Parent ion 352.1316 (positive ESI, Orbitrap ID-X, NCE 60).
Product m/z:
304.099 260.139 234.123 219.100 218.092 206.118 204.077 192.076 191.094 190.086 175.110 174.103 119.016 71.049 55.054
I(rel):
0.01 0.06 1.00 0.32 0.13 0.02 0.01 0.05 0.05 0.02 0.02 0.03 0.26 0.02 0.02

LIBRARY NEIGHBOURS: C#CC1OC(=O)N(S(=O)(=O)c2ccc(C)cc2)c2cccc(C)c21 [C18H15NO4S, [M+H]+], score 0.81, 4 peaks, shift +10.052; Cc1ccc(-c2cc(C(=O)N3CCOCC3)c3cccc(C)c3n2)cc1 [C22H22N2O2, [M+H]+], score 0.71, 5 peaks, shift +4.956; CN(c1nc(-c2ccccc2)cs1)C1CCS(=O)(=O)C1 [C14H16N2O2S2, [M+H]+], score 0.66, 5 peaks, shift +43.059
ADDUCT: [M+H]+
FORMULA: C16H21N3O4S
PRECURSOR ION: C16H22N3O4S+
SMILES: COC(=O)c1cc(C(C)C)nc2c1c(C)nn2C1CCS(=O)(=O)C1
